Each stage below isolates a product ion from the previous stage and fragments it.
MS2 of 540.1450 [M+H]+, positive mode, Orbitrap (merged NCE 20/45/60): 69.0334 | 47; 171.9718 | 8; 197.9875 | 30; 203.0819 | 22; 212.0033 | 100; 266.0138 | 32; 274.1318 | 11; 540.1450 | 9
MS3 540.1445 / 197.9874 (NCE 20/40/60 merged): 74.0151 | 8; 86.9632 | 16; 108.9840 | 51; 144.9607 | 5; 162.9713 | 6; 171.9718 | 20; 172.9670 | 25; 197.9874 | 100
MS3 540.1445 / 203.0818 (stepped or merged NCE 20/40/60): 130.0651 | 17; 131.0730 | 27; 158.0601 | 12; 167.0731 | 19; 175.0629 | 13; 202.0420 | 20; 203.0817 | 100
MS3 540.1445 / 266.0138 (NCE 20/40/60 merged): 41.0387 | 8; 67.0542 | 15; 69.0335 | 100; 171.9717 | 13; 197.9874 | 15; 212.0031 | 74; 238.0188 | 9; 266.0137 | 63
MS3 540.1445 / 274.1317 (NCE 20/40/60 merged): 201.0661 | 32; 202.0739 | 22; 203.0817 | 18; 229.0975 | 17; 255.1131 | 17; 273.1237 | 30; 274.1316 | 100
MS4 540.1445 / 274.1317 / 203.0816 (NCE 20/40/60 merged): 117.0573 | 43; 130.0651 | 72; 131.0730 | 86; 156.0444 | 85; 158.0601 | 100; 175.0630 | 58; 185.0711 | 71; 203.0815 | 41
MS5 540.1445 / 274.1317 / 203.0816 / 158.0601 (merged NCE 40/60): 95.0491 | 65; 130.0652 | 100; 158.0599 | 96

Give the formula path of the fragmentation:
C28H28Cl2N3O4+, minus C19H22N2O4 gives C9H6Cl2N+
C28H28Cl2N3O4+, minus C17H17Cl2NO2 gives C11H11N2O2+
C28H28Cl2N3O4+, minus C15H18N2O3 gives C13H10Cl2NO+
{"formula": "C28H27Cl2N3O4", "smiles": "Cn1cc(C(=O)O)c2ccc(N3CCC(OCc4c(-c5c(Cl)cccc5Cl)noc4C4CC4)CC3)cc21"}
